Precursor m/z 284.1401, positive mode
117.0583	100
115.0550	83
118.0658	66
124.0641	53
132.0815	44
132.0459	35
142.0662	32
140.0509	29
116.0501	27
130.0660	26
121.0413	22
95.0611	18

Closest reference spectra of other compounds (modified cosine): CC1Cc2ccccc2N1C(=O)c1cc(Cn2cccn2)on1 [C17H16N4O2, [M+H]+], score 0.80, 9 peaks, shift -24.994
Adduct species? [M+H]+
Write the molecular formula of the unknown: C16H17N3O2
Structure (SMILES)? C1(C)CN(C(=O)c2cnc3n2CCOC3)c2ccccc21
Molecule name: 1-{5H,6H,8H-imidazo[2,1-c][1,4]oxazine-3-carbonyl}-3-methyl-2,3-dihydro-1H-indole
Instrument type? Bruker timsTOF Pro 2
Energy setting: 60 eV
CCS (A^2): 168.6
